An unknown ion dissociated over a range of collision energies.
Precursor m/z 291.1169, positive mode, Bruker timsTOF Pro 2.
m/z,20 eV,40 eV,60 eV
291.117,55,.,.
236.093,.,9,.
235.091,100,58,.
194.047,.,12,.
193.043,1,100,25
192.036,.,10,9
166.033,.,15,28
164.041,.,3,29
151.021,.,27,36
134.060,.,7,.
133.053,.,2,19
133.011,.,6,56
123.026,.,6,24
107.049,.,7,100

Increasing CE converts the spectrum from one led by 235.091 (C12H15N2OS+) to one led by 107.049 (C7H7O+).
{"adduct": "[M+H]+", "fragments": "235.091 C12H15N2OS+, 193.043 C9H9N2OS+, 164.041 C8H8N2S+, 107.049 C7H7O+", "formula": "C15H18N2O2S", "smiles": "c1(-c2csc(NC(=O)CC)n2)ccc(OCCC)cc1"}
